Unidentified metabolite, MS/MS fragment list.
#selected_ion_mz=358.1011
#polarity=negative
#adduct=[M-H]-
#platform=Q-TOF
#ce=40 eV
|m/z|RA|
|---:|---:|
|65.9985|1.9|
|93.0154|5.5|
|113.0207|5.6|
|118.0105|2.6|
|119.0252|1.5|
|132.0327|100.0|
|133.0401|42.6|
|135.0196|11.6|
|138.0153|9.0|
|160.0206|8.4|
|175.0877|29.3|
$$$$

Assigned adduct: [M-H]-. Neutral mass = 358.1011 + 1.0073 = 359.1084 Da.
Of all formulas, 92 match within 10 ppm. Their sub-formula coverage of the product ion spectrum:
C9H17F3N7O3P +0.3 ppm, 100%
C18H15F2N3O3 +0.6 ppm, 100%
C11H15F2N9OS -1.3 ppm, 100%
C15H16F3N3O4 -2.5 ppm, 100%
C13H16ClF2N7O +3.0 ppm, 100%
Fragments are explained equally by C18H15F2N3O3 and C15H16F3N3O4; identified formula C18H15F2N3O3 (+0.6 ppm, RDBE 12).
Top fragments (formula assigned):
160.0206 C9H3FNO-, loss of C9H11FN2O2
135.0196 C6H3N2O2-, loss of C12H11F2NO
133.0401 C7H5N2O-, loss of C11H9F2NO2
113.0207 C6H3F2-, loss of C12H11N3O3
Structural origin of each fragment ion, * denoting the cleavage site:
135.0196 *Oc1ccc(NC(*)=O)cn1
113.0207 *c1c(F)cccc1F
Which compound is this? 3-(2,6-difluorophenyl)-N-[6-(propan-2-yloxy)pyridin-3-yl]-1,2-oxazole-5-carboxamide, C18H15F2N3O3, SMILES CC(C)Oc1ccc(NC(=O)c2cc(-c3c(F)cccc3F)no2)cn1.
